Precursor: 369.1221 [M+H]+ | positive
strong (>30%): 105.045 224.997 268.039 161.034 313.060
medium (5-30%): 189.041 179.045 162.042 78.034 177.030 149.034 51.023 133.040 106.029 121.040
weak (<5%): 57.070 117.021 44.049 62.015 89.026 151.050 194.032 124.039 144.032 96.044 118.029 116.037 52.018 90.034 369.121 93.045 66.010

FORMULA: C15H20N4O5S
FRAGMENTS: 313.060 C11H13N4O5S+, 268.039 C10H10N3O4S+, 224.997 C8H5N2O4S+, 162.042 C8H6N2O2+, 161.034 C8H5N2O2+
GROUPS: amide, sulfonamide, benzene ring
SMILES: CC(NS(=O)(=O)c1ccc2[nH]c(=O)c(=O)[nH]c2c1)C(=O)NC(C)(C)C
INSTRUMENT: Orbitrap ID-X, MSn scans merged into one pseudo-MS2
COLLISION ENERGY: stepped or merged NCE 15/20/40/60
